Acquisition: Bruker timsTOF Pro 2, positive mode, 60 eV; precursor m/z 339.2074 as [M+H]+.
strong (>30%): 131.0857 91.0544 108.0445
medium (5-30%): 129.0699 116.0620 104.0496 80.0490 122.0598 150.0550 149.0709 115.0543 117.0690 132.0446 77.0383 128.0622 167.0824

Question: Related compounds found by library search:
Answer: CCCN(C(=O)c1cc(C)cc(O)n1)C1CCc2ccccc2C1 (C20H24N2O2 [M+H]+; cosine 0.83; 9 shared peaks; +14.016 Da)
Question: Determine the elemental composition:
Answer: C21H26N2O2
Question: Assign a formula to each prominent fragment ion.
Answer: 131.0857 C10H11+, 129.0699 C10H9+, 122.0598 C7H8NO+, 116.0620 C9H8+, 108.0445 C6H6NO+, 104.0496 C7H6N+, 91.0544 C7H7+, 80.0490 C5H6N+
Question: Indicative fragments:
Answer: 91.0544 = benzyl/tropylium
Question: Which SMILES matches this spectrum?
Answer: CC(C)c1ccc2c(c1)C(NC(=O)CCc1ccc(=O)[nH]c1)CCC2
Question: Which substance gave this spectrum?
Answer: 3-(6-oxo-1,6-dihydropyridin-3-yl)-N-[(1S)-7-(propan-2-yl)-1,2,3,4-tetrahydronaphthalen-1-yl]propanamide
